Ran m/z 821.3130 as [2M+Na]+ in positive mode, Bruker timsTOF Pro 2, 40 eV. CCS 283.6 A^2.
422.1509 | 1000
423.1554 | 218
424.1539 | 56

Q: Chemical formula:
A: C21H25N3O3S
Q: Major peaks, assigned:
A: 422.1509 C21H25N3NaO3S+
